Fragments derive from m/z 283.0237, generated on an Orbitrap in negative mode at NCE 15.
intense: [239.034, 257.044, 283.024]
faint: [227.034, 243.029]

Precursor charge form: [M-H]-. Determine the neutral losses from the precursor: CO2 (carbon dioxide) to 239.034. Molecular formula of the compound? C15H8O6. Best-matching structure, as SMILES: O=C(O)c1cc(O)c2c(c1)C(=O)c1cccc(O)c1C2=O. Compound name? Rhein. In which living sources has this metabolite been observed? Rheum palmatum, Rheum australe, Hemerocallis fulva, among others.
